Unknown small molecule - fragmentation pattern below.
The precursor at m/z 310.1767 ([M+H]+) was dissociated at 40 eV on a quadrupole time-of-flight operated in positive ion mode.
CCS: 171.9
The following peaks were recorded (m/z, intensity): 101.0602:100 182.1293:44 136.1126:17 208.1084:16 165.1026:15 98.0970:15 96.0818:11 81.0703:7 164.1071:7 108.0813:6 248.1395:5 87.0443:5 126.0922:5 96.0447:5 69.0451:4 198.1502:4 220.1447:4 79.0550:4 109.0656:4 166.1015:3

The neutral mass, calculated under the [M+H]+ assumption, is 310.1767 - 1.0073 = 309.1694 Da.
Formula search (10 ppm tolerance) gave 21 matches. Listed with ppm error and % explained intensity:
C15H23N3O4 +1.8 ppm, 99%
C9H24N7O3P +5.2 ppm, 93%
C10H21F2N7O2 -9.9 ppm, 84%
In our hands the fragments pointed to C15H23N3O4: +1.8 ppm, RDBE 6.
Main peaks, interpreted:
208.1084 C10H14N3O2+, loss of C5H10O2
182.1293 C9H16N3O+, loss of C6H8O3
165.1026 C9H13N2O+, loss of C6H11NO3
164.1071 C10H14NO+, loss of C5H10N2O3
136.1126 C9H14N+, loss of C6H10N2O4
101.0602 C5H9O2+, loss of C10H15N3O2
98.0970 C6H12N+, loss of C9H12N2O4
96.0818 C6H10N+, loss of C9H14N2O4
81.0703 C6H9+, loss of C9H15N3O4
The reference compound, Cc1noc(C2(C)CCN(C(=O)C3OCCOC3C)CC2)n1, has the formula C15H23N3O4.
